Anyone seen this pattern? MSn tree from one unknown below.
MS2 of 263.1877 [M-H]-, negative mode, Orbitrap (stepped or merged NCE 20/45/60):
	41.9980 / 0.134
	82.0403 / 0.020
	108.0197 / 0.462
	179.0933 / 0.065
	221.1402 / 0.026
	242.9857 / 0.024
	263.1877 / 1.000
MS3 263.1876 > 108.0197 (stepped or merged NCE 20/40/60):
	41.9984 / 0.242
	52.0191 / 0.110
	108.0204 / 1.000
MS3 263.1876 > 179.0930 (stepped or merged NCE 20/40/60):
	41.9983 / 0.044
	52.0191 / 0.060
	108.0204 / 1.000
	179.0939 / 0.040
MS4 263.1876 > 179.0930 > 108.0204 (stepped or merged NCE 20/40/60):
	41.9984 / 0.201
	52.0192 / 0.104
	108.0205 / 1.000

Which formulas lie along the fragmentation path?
C14H23N4O- -(C10H21N)-> C4H2N3O-
C14H23N4O- -(C6H12)-> C8H11N4O- -(C4H9N)-> C4H2N3O-
Question: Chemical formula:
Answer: C14H24N4O
Question: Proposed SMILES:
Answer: CC(C)CC(C)n1nccc1NC(=O)N1CC(C)C1
